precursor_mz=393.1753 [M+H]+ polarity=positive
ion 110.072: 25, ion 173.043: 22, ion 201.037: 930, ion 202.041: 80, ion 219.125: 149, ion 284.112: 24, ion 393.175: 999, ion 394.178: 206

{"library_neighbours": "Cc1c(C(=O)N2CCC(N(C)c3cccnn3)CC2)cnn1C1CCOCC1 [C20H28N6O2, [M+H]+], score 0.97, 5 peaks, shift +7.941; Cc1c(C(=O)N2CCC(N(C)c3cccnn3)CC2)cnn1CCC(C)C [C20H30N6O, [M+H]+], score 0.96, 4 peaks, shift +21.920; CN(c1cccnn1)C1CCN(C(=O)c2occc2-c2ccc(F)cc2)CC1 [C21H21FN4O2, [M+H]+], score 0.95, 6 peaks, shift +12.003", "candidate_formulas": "C22H24N4OS (+2.4 ppm), C12H30FN4O5PS (+5.5 ppm), C11H30ClN6O5P (-6.0 ppm); 114 CHNOPSFCl formulas within 10 ppm", "formula": "C22H24N4OS", "smiles": "Cc1ccc(-c2ccsc2C(=O)N2CCC(N(C)c3cccnn3)CC2)cc1", "name": "N-methyl-N-{1-[3-(4-methylphenyl)thiophene-2-carbonyl]piperidin-4-yl}pyridazin-3-amine", "instrument": "Bruker timsTOF Pro 2", "collision_energy": "20 eV", "ccs": "191.2"}
